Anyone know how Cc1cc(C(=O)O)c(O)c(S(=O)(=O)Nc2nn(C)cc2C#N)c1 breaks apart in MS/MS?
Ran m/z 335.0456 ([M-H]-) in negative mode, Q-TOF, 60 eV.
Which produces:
90.0099 286
92.0260 225
105.0349 84
106.0322 999
107.0507 802
119.0360 306
121.0519 68
122.0372 964
150.0322 100
259.0293 41
CCS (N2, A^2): 171.3
